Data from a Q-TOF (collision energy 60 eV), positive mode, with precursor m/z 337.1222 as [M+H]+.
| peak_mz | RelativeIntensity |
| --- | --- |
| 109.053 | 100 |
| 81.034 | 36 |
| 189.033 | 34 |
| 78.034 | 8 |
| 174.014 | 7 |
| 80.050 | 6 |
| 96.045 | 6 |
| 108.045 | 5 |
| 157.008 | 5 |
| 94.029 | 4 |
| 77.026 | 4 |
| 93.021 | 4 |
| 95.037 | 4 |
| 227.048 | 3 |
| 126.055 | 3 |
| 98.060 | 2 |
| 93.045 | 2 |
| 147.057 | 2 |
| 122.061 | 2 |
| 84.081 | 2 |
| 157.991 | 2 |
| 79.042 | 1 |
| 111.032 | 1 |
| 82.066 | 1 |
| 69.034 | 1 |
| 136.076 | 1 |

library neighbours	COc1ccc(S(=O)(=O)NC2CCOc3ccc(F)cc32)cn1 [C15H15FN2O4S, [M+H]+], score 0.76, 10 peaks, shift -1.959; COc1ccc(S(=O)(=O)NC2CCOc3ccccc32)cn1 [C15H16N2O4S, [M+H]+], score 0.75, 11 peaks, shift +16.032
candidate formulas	C16H20N2O4S (+1.6 ppm), C13H21FN2O5S (-1.8 ppm), C9H15ClF2N10 (+3.4 ppm), C9H14F6N6O (+4.7 ppm), C13H21F5O2S (-9.9 ppm); 77 CHNOPSFCl formulas within 10 ppm
formula	C16H20N2O4S
groups	methoxy, sulfonamide, pyridine, furan
smiles	COc1ccc(S(=O)(=O)N(Cc2ccco2)C2CCCC2)cn1
